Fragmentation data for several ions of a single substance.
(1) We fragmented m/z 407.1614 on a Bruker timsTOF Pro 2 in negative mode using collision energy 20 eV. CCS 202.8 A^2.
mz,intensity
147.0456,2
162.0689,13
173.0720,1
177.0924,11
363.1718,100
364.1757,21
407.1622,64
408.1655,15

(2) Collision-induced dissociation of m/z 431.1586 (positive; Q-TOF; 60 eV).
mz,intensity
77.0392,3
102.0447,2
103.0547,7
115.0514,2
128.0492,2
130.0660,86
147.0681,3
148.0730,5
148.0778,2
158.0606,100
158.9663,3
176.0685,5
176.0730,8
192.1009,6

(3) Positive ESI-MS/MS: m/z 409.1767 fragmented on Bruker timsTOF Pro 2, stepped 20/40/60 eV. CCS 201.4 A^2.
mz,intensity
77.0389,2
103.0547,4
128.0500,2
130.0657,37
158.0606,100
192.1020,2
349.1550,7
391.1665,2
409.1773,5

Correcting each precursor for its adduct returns 408.1687 from 407.1614 as [M-H]-; 408.1694 from 431.1586 as [M+Na]+; 408.1694 from 409.1767 as [M+H]+.
1. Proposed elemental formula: C23H24N2O5
2. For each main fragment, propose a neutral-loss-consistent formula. from the [M-H]- precursor, 363.1718 C22H23N2O3-; 177.0924 C11H13O2-; 162.0689 C10H10O2-
3. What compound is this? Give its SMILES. COc1cc2c(cc1OC)CCN(C(=O)c1cccc3c1ccn3C)C2CC(=O)O
